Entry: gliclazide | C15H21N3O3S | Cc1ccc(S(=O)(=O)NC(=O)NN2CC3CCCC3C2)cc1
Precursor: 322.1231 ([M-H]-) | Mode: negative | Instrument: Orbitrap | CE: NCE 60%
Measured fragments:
170.028  999 <C7H8NO2S->
106.066  952 <C7H8N->
79.981  180 <H2NO2S->
78.973  90 <HNO2S->
107.050  26
61.970  23 <NOS->
63.962  21 <O2S->
